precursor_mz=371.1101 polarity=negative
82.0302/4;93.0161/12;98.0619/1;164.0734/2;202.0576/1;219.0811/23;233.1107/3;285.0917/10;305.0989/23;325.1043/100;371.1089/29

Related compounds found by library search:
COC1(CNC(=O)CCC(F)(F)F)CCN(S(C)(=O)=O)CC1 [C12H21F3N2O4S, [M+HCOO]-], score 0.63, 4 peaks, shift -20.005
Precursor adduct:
[M+HCOO]-
Formula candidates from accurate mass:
C15H22N2O2S2 (-1.1 ppm), C12H20F2N2O4S (+2.2 ppm), C13H23ClO7 (-4.1 ppm); 63 CHNOPSFCl formulas within 10 ppm
Molecular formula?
C12H20F2N2O4S
Assigned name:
3-(difluoromethyl)-1-[1-(ethanesulfonyl)piperidine-3-carbonyl]azetidin-3-ol
Proposed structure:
CCS(=O)(=O)N1CCCC(C(=O)N2CC(O)(C(F)F)C2)C1
Instrument:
Bruker timsTOF Pro 2
CE:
20 eV
CCS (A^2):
176.7
